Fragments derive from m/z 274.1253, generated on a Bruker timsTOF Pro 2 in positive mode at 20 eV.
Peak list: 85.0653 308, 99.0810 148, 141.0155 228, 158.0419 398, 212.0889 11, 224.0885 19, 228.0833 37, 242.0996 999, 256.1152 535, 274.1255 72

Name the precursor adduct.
[M+H]+
Based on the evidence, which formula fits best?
C13H17F2NO3
Fragment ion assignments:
256.1152 C13H16F2NO2+, 242.0996 C12H14F2NO2+, 158.0419 C7H6F2NO+, 141.0155 C7H3F2O+, 85.0653 C5H9O+
Rings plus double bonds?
5
What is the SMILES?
COCC(C)(CCO)NC(=O)c1ccc(F)c(F)c1
